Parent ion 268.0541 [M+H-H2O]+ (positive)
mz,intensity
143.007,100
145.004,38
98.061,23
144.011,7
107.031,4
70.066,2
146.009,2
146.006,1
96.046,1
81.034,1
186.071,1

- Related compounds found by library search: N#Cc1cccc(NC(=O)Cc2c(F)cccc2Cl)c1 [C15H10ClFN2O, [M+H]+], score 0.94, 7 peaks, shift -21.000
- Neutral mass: 285.0568
- Give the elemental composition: C13H13ClFNO3
- Key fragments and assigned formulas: 143.007 C7H5ClF+, 107.031 C7H4F+, 98.061 C5H8NO+
- Structure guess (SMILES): O=C(Cc1ccc(F)cc1Cl)NC1CC(C(=O)O)C1
- What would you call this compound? (1s,3s)-3-[2-(2-chloro-4-fluorophenyl)acetamido]cyclobutane-1-carboxylic acid
- Which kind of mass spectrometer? Bruker timsTOF Pro 2
- Energy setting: 40 eV
- CCS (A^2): 153.5
